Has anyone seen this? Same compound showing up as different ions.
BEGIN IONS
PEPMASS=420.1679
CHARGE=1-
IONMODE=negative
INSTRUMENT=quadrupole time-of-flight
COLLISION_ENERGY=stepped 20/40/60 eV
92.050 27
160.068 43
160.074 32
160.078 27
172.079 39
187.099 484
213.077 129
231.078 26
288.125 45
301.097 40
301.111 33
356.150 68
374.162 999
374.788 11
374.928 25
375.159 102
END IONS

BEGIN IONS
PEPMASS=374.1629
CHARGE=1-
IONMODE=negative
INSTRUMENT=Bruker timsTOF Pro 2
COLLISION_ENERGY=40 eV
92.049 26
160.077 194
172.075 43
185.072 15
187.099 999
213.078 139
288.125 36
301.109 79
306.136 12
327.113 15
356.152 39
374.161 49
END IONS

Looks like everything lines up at 375.1697 from 420.1679 as [M+HCOO]-; 375.1702 from 374.1629 as [M-H]- neutral.
1. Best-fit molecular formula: C21H21N5O2
2. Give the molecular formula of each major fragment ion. from the [M+HCOO]- precursor, 374.162 C21H20N5O2-, 356.150 C21H18N5O-, 288.125 C17H14N5-, 213.077 C11H9N4O-, 187.099 C10H11N4-
3. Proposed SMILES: CCc1n[nH]c(-c2ccccc2NC(=O)c2ccc(NC(=O)C3CC3)cc2)n1
